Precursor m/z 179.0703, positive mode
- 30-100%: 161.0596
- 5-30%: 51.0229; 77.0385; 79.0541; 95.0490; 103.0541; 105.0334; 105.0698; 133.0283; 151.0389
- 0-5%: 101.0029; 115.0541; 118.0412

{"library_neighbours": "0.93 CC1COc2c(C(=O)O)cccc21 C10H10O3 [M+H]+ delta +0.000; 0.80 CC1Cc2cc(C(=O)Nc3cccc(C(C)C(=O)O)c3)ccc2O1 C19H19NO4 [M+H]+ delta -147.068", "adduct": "[M+H]+", "formula": "C10H10O3", "fragments": "161.0596 C10H9O2+, 151.0389 C8H7O3+, 133.0283 C8H5O2+, 105.0698 C8H9+, 103.0541 C8H7+, 95.0490 C6H7O+, 79.0541 C6H7+, 77.0385 C6H5+", "rdbe": "6", "smiles": "CC1Cc2cccc(C(=O)O)c2O1", "instrument": "Orbitrap ID-X, MSn scans merged into one pseudo-MS2", "collision_energy": "stepped or merged NCE 15/20/40/60"}
